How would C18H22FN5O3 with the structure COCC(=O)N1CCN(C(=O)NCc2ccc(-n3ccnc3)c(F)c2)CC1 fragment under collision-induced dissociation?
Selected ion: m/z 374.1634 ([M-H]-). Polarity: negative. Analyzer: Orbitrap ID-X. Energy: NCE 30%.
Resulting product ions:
	88.0399 | 0.261
	157.0977 | 1.000
	216.0574 | 0.108
